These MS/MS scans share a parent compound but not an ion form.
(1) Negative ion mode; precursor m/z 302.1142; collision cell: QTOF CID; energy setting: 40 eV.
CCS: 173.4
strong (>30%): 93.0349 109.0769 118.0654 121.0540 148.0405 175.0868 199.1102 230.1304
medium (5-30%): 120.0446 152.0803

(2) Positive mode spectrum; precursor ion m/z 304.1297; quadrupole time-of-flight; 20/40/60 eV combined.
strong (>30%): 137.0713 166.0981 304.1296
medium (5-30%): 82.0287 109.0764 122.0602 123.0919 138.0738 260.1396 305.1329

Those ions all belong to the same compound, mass 303.1215 from 302.1142 as [M-H]-, 303.1224 from 304.1297 as [M+H]+.
formula: C15H17N3O4
fragments: from the [M-H]- precursor, 230.1304 C13H16N3O-, 148.0405 C8H6NO2-, 121.0540 C7H7NO-, 109.0769 C6H9N2-, 93.0349 C6H5O-
smiles: CCc1nn(C)cc1C(=O)N1CCc2occc2C1C(=O)O
name: 5-(3-ethyl-1-methyl-1H-pyrazole-4-carbonyl)-4H,5H,6H,7H-furo[3,2-c]pyridine-4-carboxylic acid
